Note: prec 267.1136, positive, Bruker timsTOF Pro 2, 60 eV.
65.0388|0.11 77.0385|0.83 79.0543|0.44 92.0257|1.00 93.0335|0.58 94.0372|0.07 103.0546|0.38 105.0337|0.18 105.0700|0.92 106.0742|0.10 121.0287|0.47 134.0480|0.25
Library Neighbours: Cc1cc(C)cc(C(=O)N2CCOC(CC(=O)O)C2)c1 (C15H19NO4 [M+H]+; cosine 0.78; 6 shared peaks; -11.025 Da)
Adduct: [M+H]+
Candidate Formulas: C7H16FN6O2P (+2.6 ppm), C16H14N2O2 (+3.0 ppm), C12H20ClFO3 (-8.2 ppm); 20 CHNOPSFCl formulas within 10 ppm
Formula: C16H14N2O2
Fragments: 105.0700 C8H9+, 92.0257 C6H4O+, 77.0385 C6H5+
Diagnostic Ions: 77.0385 = phenyl
Smiles: Cc1ccccc1COc1cccc(-c2nnco2)c1
